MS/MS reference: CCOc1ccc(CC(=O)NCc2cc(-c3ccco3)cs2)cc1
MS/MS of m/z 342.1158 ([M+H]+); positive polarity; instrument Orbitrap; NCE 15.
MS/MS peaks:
135.0802 2 [C9H11O+]; 163.0209 100 [C9H7OS+]; 164.1068 34 [C10H14NO+]; 192.1017 12 [C11H14NO2+]; 342.1161 3 [C19H20NO3S+]
